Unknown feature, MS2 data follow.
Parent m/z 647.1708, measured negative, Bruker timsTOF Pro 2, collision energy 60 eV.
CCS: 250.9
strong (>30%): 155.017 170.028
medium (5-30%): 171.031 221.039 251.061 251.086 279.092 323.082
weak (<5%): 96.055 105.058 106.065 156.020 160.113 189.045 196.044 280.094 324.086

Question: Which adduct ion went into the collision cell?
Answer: [2M-H]-
Question: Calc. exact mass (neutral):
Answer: 324.0892
Question: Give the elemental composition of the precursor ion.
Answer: C26H31N8O8S2-
Question: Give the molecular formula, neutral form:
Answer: C13H16N4O4S
Question: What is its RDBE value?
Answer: 8
Question: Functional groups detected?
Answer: carboxylic acid, sulfonamide, benzene ring
Question: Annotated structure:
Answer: CCn1cc(CNS(=O)(=O)c2cc(C)cc(C(=O)O)c2)nn1
